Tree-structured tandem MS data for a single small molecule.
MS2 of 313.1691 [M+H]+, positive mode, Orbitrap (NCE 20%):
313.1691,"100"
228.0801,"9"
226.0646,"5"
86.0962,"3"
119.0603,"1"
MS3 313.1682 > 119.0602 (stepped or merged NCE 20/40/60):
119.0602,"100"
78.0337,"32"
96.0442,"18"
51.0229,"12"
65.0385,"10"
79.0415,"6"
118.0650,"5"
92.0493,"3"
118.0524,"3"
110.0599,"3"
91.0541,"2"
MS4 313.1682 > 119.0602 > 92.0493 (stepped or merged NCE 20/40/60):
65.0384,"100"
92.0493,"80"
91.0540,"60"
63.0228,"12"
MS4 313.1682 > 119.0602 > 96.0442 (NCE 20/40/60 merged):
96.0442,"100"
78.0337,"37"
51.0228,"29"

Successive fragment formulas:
C14H25N4O2S+ -(C7H18N2O2S)-> C7H7N2+ -(CHN)-> C6H6N+
Formula	C14H24N4O2S
Smiles	CCNS(=O)(=O)c1cccnc1N1CCN(C(C)C)CC1
